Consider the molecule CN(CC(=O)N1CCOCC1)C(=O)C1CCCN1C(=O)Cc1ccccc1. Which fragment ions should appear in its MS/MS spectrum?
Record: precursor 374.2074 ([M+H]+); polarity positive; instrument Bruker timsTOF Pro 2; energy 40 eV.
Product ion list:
- BIG PEAKS (30-100%): 70.0655
- MID-SIZE PEAKS (5-30%): 188.1078, 91.0545, 216.1023
Collision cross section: 187.1
